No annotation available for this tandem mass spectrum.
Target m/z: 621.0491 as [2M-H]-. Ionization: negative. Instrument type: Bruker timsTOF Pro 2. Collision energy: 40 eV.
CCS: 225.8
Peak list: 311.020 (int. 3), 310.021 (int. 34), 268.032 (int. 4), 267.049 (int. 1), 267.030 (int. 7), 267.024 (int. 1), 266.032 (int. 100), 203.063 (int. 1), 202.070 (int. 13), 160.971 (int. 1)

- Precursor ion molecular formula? C26H25N2O8S4-
- Product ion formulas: 310.021 C13H12NO4S2-; 266.032 C12H12NO2S2-
- The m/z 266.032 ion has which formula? C12H12NO2S2-
- Which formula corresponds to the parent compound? C13H13NO4S2
- DBE: 8
- Output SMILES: Cc1ccccc1NS(=O)(=O)c1cc(C)c(C(=O)O)s1
